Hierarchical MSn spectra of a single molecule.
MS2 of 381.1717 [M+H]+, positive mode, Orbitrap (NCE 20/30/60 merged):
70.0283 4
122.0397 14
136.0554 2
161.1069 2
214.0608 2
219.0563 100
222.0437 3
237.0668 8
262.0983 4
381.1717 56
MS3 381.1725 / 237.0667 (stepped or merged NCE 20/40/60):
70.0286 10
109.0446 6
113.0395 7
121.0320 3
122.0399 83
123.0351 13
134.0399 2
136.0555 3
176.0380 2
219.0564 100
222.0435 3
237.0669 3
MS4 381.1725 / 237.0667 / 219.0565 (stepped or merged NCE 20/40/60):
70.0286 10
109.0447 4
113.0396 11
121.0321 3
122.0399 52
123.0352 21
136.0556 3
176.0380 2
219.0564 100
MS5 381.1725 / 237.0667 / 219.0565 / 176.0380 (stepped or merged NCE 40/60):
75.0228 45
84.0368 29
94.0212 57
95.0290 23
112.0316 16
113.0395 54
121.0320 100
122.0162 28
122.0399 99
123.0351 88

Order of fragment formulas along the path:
C21H22FN4O2+, minus C7H13FN2 gives C14H9N2O2+, minus H2O gives C14H7N2O+, minus C2H3O gives C12H4N2+
formula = C21H21FN4O2
smiles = COc1cn(-c2ccc(F)cc2)nc1C(=O)N1CCN(c2ccccc2)CC1
